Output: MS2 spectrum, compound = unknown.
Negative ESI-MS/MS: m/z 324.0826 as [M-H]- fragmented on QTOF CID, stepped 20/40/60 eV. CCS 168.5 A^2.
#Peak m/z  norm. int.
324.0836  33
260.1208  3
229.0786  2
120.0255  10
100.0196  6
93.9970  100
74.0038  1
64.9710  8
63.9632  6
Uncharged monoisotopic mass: 325.0896. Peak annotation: 120.0255 C7H3FN-, 100.0196 C7H2N-, 93.9970 CH4NO2S-, 64.9710 HO2S-, 63.9632 O2S-. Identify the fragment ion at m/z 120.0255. C7H3FN-. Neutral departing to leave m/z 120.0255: C7H12N2O3S. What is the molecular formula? C14H16FN3O3S. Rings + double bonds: 8. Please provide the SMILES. CNS(=O)(=O)C1CCCN(C(=O)c2ccc(F)c(C#N)c2)C1.
